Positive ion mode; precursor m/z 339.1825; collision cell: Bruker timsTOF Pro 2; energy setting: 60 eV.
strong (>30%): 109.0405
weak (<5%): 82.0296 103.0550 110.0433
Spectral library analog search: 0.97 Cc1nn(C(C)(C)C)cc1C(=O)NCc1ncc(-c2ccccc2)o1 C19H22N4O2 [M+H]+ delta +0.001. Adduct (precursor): [M+H]+. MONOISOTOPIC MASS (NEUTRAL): 338.1743. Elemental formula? C19H22N4O2. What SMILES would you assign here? Cc1c(C(=O)NCc2ncc(-c3ccccc3)o2)cnn1C(C)(C)C.
